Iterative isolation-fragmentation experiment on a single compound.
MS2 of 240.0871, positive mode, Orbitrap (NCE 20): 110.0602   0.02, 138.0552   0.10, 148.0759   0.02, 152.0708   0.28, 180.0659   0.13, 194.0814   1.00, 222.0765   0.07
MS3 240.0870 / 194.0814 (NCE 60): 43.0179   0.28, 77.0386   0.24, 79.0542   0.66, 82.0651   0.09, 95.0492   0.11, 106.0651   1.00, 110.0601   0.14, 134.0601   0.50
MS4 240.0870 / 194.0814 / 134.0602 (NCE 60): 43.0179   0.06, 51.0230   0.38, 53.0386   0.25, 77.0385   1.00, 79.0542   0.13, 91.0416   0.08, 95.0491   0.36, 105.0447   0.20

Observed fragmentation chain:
C11H14NO5+, minus CH2O2 gives C10H12NO3+, minus C2H4O2 gives C8H8NO+
1. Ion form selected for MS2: [M+H]+
2. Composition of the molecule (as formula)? C11H13NO5
3. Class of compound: Organic oxygen compounds > Organooxygen compounds > Carbonyl compounds
4. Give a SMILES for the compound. CC(=O)c1[nH]cc(CCC(=O)O)c1CC(=O)O
5. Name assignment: 3-[5-acetyl-4-(carboxymethyl)-1H-pyrrol-3-yl]propanoic acid
